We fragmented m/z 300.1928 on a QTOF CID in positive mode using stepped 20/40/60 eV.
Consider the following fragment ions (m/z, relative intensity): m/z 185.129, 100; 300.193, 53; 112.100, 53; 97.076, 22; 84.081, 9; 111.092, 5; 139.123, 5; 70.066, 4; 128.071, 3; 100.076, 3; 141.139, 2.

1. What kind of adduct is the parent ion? [M+H]+
2. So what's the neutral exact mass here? 299.1845
3. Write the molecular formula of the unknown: C14H25N3O4
4. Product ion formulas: 185.129 C9H17N2O2+; 139.123 C8H15N2+; 112.100 C6H12N2+; 111.092 C6H11N2+; 97.076 C5H9N2+; 84.081 C5H10N+; 70.066 C4H8N+
5. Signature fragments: 100.076 = methylene-morpholinium
6. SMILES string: C1COCCN1C(=O)C(C)N1CCN(C(C)C(=O)O)CC1
7. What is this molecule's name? 2-{4-[1-(morpholin-4-yl)-1-oxopropan-2-yl]piperazin-1-yl}propanoic acid
